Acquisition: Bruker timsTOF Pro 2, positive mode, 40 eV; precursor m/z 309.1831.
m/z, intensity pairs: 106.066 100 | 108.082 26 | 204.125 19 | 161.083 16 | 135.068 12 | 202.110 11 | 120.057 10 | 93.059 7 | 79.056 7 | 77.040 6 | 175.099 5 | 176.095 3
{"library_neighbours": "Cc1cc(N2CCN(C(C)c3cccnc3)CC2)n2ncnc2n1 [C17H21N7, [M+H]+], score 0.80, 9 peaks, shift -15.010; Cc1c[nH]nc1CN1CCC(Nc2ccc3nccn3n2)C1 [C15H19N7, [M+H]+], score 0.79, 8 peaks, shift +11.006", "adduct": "[M+H]+", "formula": "C17H20N6", "smiles": "Cc1ncccc1CN1CCC(Nc2ccc3nccn3n2)C1"}
